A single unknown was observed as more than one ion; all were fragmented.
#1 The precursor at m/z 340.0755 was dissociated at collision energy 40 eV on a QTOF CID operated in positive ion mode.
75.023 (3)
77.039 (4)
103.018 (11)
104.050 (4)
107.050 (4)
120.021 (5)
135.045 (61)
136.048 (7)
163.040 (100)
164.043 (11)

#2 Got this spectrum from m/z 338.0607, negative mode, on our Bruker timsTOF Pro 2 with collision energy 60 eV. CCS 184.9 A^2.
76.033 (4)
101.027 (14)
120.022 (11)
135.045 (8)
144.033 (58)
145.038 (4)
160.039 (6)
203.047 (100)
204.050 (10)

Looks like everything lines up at 339.0682 from 340.0755 as [M+H]+; 339.0680 from 338.0607 as [M-H]- neutral.
Question: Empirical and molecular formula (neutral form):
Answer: C17H13N3O3S
Question: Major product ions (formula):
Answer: from the [M-H]- precursor, 160.039 C9H6NO2-; 135.045 C8H7O2-; 101.027 C7H3N-; 76.033 C6H4-
Question: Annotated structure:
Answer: COC(=O)c1cccc(C(=O)Nc2nnc(-c3ccccc3)s2)c1
